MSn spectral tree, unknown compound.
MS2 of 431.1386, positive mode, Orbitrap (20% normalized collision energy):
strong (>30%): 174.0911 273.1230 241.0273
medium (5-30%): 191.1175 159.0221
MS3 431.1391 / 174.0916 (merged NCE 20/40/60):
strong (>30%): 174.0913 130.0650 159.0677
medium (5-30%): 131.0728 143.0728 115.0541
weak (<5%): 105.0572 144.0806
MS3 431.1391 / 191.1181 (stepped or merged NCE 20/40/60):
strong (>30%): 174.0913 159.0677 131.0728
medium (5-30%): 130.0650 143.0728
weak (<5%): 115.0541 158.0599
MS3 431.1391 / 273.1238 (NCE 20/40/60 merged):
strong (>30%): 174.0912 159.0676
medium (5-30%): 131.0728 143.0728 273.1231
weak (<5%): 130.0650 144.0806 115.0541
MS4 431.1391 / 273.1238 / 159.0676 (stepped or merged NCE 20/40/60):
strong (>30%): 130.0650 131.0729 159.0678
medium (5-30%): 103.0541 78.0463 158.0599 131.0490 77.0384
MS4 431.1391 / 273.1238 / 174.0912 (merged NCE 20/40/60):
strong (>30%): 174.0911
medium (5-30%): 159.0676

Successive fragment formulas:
C20H23N4O5S+, minus C9H11N3O4S gives C11H12NO+
C20H23N4O5S+, minus C9H8N2O4S gives C11H15N2O+
Adduct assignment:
[M+H]+
Suggest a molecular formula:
C20H22N4O5S
Can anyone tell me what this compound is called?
EiM08-26631
Tentative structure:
Cc1nc(NC(=O)CCC(=O)O)sc1C(=O)NCCc1c[nH]c2ccc(OC)cc12
